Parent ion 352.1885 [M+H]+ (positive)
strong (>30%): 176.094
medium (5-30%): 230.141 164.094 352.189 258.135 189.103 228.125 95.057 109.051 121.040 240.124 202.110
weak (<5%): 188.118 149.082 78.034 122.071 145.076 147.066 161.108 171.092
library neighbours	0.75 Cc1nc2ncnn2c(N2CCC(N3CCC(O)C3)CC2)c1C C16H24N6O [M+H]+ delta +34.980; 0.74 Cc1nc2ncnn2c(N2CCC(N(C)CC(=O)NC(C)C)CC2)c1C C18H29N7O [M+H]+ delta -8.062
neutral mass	351.1808
formula	C18H21N7O
fragments	258.135 C13H16N5O+, 240.124 C13H14N5+, 230.141 C12H16N5+, 228.125 C12H14N5+, 189.103 C11H13N2O+, 176.094 C8H10N5+, 164.094 C7H10N5+, 121.040 C6H5N2O+
rdbe	12
smiles	Cc1nc2ncnn2c(N2CCC(C(=O)Nc3cccnc3)CC2)c1C
instrument	Bruker timsTOF Pro 2
collision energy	40 eV
ccs	184.5
